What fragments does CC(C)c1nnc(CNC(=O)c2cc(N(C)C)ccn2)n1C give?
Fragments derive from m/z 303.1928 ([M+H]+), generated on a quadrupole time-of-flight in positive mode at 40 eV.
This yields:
high:
121.0766 [C7H9N2+] 178.0983 [C9H12N3O+]
mid:
96.0811 138.1032 [C7H12N3+] 149.0713 [C8H9N2O+]
low:
84.0807 94.0650 123.0920 [C7H11N2+] 126.1025 [C6H12N3+] 193.1453
